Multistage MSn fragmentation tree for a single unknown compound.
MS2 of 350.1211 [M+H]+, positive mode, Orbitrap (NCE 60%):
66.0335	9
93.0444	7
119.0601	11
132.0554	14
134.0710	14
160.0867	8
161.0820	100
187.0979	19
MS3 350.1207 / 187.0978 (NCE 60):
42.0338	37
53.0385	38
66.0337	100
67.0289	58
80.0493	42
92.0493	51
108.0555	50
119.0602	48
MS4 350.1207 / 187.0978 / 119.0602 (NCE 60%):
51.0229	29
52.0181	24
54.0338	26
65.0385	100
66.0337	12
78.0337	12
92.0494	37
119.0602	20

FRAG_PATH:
C16H15F3N5O+, minus C6H4F3NO gives C10H11N4+, minus C3H4N2 gives C7H7N2+
Question: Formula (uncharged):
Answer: C16H14F3N5O
Question: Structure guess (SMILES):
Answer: Cc1cc(N2CC(Oc3ccnc(C(F)(F)F)c3)C2)n2nccc2n1
